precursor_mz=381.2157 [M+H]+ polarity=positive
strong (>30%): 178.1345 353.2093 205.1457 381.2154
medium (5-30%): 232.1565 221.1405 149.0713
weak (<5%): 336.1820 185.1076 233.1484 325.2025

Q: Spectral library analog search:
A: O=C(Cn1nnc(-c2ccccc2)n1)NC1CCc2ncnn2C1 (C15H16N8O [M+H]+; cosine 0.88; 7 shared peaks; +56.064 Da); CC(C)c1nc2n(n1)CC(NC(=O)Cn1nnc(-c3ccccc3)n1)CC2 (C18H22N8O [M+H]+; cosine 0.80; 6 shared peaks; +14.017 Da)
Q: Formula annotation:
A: C19H24N8O
Q: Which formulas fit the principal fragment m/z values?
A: 232.1565 C12H18N5+, 205.1457 C11H17N4+, 178.1345 C10H16N3+
Q: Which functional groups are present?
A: amide, benzene ring, piperidine, pyrazole
Q: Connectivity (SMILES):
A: C1CCN(c2cc(C)nn2C)CC1NC(=O)Cn1nnc(-c2ccccc2)n1
Q: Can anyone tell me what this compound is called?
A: N-[1-(1,3-dimethyl-1H-pyrazol-5-yl)piperidin-3-yl]-2-(5-phenyl-2H-1,2,3,4-tetrazol-2-yl)acetamide
Q: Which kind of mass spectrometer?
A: Bruker timsTOF Pro 2
Q: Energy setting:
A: 20 eV
Q: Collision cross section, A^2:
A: 183.9
